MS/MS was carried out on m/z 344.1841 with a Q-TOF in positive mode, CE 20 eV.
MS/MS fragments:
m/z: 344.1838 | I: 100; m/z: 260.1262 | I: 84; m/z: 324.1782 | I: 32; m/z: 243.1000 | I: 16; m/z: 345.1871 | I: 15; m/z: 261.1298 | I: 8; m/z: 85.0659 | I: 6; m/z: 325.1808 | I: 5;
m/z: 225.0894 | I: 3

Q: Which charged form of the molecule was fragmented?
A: [M+H]+
Q: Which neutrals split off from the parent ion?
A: FH (hydrogen fluoride) to 324.1782
Q: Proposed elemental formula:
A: C18H24F3NO2
Q: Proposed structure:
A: C1COCCC1(CNC(=O)C(C)CC)c1cccc(C(F)(F)F)c1
